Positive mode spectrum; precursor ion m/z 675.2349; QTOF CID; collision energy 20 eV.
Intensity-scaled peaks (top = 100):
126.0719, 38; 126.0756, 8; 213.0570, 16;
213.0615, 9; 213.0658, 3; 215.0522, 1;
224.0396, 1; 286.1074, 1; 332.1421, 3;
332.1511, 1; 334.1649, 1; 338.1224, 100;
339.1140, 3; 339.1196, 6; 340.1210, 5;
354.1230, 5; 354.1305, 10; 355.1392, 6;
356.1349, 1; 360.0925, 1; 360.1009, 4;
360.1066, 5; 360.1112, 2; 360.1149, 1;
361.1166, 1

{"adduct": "[2M+H]+", "neutral_mass": "337.1148", "formula": "C17H20FNO3S", "rdbe": "8", "groups": "sulfone, methoxy, aniline nitrogen, benzene ring, aryl fluoride", "smiles": "Cc1ccc(F)c(NC(C)c2ccc(S(C)(=O)=O)c(OC)c2)c1"}
